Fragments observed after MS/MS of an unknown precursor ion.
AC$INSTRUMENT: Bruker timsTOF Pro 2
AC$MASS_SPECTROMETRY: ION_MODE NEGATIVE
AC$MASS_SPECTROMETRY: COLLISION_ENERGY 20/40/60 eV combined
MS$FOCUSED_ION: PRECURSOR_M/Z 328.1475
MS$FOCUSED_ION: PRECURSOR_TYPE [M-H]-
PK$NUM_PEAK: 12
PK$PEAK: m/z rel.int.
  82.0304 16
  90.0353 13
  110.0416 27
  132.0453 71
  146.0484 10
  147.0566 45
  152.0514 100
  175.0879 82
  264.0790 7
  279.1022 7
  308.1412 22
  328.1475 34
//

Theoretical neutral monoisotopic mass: 329.1540
PRECURSOR_FORMULA: C18H19FN3O2-
Give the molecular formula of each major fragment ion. 175.0879 C10H11N2O-, 152.0514 C8H7FNO-, 132.0453 C8H6NO-
Looking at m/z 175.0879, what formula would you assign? C10H11N2O-
Interpret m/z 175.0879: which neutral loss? C8H8FNO
Formula: C18H20FN3O2
Q: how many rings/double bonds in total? 10
Anyone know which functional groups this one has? amide, aniline nitrogen, benzene ring, aryl fluoride
Identify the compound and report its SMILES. CCNc1cc(C)ccc1NC(=O)c1cc(NC(C)=O)ccc1F
